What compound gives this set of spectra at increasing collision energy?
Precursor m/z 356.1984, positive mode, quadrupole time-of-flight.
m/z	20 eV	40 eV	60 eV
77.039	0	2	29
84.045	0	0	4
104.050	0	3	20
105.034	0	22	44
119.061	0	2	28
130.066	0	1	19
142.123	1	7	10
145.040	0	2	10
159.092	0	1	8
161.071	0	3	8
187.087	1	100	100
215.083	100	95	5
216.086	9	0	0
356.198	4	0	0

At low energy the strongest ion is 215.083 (C12H11N2O2+), but at high energy 187.087 (C11H11N2O+) outgrows it.
adduct: [M+H-H2O]+
fragments: 215.083 C12H11N2O2+; 187.087 C11H11N2O+; 130.066 C9H8N+; 119.061 C7H7N2+; 105.034 C7H5O+; 104.050 C7H6N+; 77.039 C6H5+
formula: C20H27N3O4
smiles: CN(C)C(=O)C1CCC(CNC(=O)C2CCCN2C(=O)c2ccccc2)O1
